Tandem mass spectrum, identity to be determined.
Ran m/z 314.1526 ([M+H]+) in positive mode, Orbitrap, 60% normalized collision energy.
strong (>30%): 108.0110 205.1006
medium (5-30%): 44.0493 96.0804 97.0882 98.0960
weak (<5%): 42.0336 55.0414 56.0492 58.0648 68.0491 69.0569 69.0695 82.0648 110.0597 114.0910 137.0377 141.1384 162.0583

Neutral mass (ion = [M+H]+): 314.1526 - 1.0073 = 313.1453 Da.
formula_candidates=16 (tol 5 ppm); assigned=C14H23N3O3S; error=-2.2 ppm; rdbe=5
My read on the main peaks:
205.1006 C8H17N2O2S+, loss of C6H7NO
108.0110 C2H6NO2S+, loss of C12H18N2O
98.0960 C6H12N+, loss of C8H12N2O3S
97.0882 C6H11N+, loss of C8H13N2O3S
44.0493 C2H6N+, loss of C12H18N2O3S
Annotated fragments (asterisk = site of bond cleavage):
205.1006 *CC1CCN(S(=O)(=O)N(C)C)CC1
108.0110 *S(=O)(=O)N(C)C
98.0960 *CC1CCN(*)CC1
97.0882 *CC1CCN(*)CC1
We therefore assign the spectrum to Cc1cccnc1OCC1CCN(S(=O)(=O)N(C)C)CC1, a compound of formula C14H23N3O3S.
